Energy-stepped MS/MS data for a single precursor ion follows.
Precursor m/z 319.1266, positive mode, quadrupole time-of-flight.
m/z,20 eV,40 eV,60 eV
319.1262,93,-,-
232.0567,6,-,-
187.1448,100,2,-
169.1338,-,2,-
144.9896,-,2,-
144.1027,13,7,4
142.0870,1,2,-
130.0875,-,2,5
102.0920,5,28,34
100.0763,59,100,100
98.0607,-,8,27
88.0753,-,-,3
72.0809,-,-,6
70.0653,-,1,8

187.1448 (C9H19N2O2+) dominates at low energy and 100.0763 (C5H10NO+) at high energy.
What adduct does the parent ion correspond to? [M+H]+. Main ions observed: 187.1448 C9H19N2O2+, 144.1027 C7H14NO2+, 102.0920 C5H12NO+, 100.0763 C5H10NO+, 98.0607 C5H8NO+. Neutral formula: C12H22N4O2S2. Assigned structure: CSc1nnc(CN(C)CC(O)CN2CCOCC2)s1.
